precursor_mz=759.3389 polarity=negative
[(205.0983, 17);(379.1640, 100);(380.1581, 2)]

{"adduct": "[2M-H]-", "formula": "C22H24N2O4", "fragments": "205.0983 C11H13N2O2-", "smiles": "O=C(CC1CCOc2ccccc21)N1CCN(C(=O)c2ccccc2O)CC1", "instrument": "Bruker timsTOF Pro 2", "collision_energy": "40 eV", "ccs": "276.7"}
